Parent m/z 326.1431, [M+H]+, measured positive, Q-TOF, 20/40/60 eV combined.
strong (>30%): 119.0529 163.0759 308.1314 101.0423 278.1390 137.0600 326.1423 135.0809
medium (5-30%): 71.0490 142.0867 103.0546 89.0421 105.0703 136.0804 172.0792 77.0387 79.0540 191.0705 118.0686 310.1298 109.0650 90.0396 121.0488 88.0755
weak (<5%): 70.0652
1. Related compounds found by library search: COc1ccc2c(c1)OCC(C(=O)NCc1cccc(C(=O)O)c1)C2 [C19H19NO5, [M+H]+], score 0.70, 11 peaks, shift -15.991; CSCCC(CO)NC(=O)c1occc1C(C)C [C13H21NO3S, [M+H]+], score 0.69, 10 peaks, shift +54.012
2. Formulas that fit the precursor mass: C16H23NO4S (+3.2 ppm), C14H25F2NOS2 (+3.9 ppm), C11H24ClN5O2S (+5.8 ppm), C13H27NO4S2 (-7.2 ppm), C12H25FN3O2PS (-9.5 ppm); 37 CHNOPSFCl formulas within 10 ppm
3. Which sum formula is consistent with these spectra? C16H23NO4S
4. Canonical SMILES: COc1ccc2c(c1)OCC(C(=O)NC(CCO)CSC)C2
